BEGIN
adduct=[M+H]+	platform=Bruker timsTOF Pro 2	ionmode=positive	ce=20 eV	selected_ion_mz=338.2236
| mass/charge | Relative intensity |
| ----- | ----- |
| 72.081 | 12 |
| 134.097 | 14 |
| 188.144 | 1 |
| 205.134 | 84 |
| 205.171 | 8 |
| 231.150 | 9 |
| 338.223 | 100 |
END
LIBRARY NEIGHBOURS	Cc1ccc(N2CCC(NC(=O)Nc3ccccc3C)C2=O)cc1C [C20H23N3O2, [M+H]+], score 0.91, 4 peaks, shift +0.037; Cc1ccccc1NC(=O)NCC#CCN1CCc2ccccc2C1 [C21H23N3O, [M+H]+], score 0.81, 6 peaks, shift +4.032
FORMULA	C21H27N3O
FRAGMENTS	205.134 C12H17N2O+; 134.097 C9H12N+; 72.081 C4H10N+
SMILES	CC(C)(CNC(=O)NCc1ccccc1)N1CCc2ccccc2C1
NAME	3-benzyl-1-[2-methyl-2-(1,2,3,4-tetrahydroisoquinolin-2-yl)propyl]urea
